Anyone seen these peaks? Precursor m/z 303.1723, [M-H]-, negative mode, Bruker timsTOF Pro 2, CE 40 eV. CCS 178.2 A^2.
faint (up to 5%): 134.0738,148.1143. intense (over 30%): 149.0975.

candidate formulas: C17H24N2O3 (+2.9 ppm), C16H29ClO3 (-3.1 ppm), C15H26F2N2S (+3.6 ppm), C17H27ClF2 (+8.7 ppm); 16 CHNOPSFCl formulas within 10 ppm
formula: C17H24N2O3
precursor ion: C17H23N2O3-
smiles: Cc1ccc(C(C)C)c(OC(C)C(=O)NC2CNC(=O)C2)c1
name: 2-[5-methyl-2-(propan-2-yl)phenoxy]-N-(5-oxopyrrolidin-3-yl)propanamide
